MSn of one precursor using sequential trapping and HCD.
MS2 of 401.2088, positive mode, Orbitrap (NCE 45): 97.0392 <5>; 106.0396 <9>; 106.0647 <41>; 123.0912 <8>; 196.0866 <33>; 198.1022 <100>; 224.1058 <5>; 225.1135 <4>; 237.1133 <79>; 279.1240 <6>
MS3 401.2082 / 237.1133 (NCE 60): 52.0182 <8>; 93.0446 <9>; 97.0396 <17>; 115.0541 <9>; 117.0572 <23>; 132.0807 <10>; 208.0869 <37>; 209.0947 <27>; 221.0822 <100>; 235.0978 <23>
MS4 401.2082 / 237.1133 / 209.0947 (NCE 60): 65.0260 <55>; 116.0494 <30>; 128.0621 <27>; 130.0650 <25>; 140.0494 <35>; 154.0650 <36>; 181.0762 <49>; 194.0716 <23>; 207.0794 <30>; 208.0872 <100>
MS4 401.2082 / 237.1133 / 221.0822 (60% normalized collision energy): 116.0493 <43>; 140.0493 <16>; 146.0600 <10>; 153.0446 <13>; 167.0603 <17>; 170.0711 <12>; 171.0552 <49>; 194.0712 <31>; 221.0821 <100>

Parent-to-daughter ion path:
C23H25N6O+, minus C9H12N2O gives C14H13N4+, minus CH2N gives C13H11N3+
C23H25N6O+, minus C9H12N2O gives C14H13N4+, minus CH4 gives C13H9N4+
{"adduct": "[M+H]+", "formula": "C23H24N6O", "smiles": "Cc1ccc(-c2nc3cnccn3c2NCCC(=O)NC(C)c2ccccn2)cc1"}
